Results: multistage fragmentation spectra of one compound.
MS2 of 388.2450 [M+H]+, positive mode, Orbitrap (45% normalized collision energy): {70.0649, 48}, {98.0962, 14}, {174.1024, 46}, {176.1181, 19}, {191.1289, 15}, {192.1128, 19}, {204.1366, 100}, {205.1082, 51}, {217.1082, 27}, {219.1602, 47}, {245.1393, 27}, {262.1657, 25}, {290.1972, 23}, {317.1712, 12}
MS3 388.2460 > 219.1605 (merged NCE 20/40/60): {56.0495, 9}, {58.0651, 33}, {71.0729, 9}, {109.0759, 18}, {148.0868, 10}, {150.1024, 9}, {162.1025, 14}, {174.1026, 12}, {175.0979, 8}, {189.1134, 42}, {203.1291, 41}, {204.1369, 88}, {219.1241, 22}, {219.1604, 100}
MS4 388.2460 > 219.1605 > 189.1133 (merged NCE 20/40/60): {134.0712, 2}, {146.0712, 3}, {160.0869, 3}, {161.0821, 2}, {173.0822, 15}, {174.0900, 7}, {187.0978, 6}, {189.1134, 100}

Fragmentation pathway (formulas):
C19H30N7O2+ -(C7H11N3O2)-> C12H19N4+ -(C2H6)-> C10H13N4+
Formula: C19H29N7O2
Smiles: CCc1noc(CN(C)C(=O)c2nc(C)c(C)c(N3CCC(N(C)C)C3)n2)n1
